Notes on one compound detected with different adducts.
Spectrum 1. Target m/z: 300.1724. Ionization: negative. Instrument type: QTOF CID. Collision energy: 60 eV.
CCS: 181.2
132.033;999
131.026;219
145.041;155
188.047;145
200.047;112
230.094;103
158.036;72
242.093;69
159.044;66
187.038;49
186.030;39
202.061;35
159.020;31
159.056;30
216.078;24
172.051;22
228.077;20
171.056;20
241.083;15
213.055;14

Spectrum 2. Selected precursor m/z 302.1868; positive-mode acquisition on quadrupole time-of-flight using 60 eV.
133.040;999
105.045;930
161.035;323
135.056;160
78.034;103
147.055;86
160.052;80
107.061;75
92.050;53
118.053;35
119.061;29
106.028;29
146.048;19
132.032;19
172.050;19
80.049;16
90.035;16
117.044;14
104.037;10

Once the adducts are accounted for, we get 301.1797 from 300.1724 as [M-H]-; 301.1795 from 302.1868 as [M+H]+.
{"formula": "C17H23N3O2", "fragments": "from the [M+H]+ precursor, 161.035 C8H5N2O2+; 135.056 C7H7N2O+; 133.040 C7H5N2O+; 105.045 C6H5N2+; 78.034 C5H4N+", "smiles": "CCCN(CC1CC1)C(=O)c1ccc2[nH]c(OCC)nc2c1"}
